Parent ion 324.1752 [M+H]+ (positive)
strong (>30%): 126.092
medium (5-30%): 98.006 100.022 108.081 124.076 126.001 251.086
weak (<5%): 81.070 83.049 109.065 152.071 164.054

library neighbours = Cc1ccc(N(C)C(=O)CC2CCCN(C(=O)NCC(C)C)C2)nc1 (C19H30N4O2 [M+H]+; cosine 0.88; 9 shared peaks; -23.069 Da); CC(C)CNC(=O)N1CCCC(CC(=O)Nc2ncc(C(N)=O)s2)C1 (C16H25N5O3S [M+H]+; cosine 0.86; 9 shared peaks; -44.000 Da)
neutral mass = 323.1667
formula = C16H25N3O2S
fragments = 251.086 C12H15N2O2S+; 164.054 C9H10NS+; 126.092 C7H12NO+; 126.001 C5H4NOS+; 124.076 C7H10NO+; 108.081 C7H10N+; 100.022 C4H6NS+; 98.006 C4H4NS+
smiles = CC(C)CNC(=O)N1CCCC(CC(=O)Nc2ccsc2)C1
instrument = Bruker timsTOF Pro 2
collision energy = 40 eV
ccs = 183.5
